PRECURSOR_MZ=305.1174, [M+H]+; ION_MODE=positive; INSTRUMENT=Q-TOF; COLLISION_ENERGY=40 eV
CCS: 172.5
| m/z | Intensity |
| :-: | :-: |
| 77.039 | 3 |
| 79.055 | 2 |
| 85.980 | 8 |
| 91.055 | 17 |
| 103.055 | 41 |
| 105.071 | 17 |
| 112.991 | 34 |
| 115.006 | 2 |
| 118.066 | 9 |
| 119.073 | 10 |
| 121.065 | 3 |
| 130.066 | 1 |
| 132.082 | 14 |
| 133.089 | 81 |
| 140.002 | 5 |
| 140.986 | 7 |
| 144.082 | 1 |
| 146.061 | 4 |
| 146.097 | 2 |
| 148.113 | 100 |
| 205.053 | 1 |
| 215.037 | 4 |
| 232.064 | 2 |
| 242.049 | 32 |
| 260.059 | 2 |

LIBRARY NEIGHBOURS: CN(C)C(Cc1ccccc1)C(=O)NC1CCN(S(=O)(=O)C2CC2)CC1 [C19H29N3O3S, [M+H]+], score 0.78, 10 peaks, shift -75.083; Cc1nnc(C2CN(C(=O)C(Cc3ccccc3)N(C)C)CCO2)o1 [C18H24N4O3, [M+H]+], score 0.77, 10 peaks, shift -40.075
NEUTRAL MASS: 304.1091
CANDIDATE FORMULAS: C15H17ClN4O (+3.4 ppm), C13H21FN2OS2 (+7.2 ppm), C13H21O6P (+8.4 ppm); 51 CHNOPSFCl formulas within 10 ppm
FORMULA: C15H17ClN4O
SMILES: CN(C)CC(NC(=O)c1ncncc1Cl)c1ccccc1
